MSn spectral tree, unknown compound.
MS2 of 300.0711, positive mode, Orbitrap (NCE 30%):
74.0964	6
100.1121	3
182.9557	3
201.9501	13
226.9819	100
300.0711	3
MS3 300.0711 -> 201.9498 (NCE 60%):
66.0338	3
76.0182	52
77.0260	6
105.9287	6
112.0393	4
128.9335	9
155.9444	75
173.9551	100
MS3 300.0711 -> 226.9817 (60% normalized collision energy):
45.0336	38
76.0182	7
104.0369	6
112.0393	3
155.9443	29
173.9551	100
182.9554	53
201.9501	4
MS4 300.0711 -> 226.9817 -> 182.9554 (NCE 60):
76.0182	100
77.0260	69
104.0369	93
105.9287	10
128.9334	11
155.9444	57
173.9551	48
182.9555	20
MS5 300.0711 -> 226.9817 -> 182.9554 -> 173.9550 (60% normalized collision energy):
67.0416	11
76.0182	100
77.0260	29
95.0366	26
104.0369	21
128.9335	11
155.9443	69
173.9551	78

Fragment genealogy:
C12H19BrN3O+ -(C4H11N)-> C8H8BrN2O+ -(C2H4O)-> C6H4BrN2+
Adduct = [M+H]+
Formula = C12H18BrN3O
Smiles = CCN(CC)CCNC(=O)c1ccc(Br)cn1
